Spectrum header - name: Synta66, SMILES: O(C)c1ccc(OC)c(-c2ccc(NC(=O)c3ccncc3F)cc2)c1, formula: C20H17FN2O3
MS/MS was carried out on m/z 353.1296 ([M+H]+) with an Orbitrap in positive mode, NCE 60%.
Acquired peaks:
71.0291 3
96.0244 25 C5H3FN+
97.0322 23 C5H4FN+
98.0401 70 C5H5FN+
124.0194 100 C6H3FNO+
129.0221 5
173.0600 2
182.0603 4 C12H8NO+
183.0445 5
183.0680 4 C12H9NO+
186.0917 3 C12H12NO+
198.0679 5 C13H10O2+
198.0917 7 C13H12NO+
199.0631 6
201.0550 13
214.0867 9 C13H12NO2+
275.0825 3
303.0772 6 C18H11N2O3+
305.0729 6 C18H10FN2O2+
323.0831 4 C18H12FN2O3+
